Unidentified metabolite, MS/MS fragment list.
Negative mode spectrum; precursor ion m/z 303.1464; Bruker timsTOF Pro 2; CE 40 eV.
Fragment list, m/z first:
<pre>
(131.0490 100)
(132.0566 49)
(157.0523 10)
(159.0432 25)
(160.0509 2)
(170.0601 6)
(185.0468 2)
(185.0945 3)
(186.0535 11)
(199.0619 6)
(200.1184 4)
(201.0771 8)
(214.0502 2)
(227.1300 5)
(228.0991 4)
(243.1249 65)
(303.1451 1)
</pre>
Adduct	[M-H]-
Neutral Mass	304.1535
Precursor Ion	C15H19N4O3-
Formula	C15H20N4O3
Rdbe	8
Smiles	COC(=O)C(CC(C)C)NC(=O)c1cnc2n[nH]c(C)c2c1
